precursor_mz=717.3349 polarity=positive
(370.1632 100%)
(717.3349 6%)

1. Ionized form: [2M+Na]+
2. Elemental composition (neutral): C19H25NO5
3. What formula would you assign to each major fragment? 370.1632 C19H25NNaO5+
4. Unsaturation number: 8
5. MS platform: Bruker timsTOF Pro 2
6. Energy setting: 20 eV
7. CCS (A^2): 264.7
